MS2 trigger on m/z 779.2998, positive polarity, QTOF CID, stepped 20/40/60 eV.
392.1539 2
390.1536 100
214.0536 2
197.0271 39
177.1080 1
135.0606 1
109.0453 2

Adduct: [2M+H]+
Formula: C21H24FNO3S
Groups: amide; sulfone; benzene ring; pyrrolidine; aryl fluoride
Smiles: CC1(Cc2ccccc2F)CCCN1C(=O)c1cc(S(C)(=O)=O)ccc1C
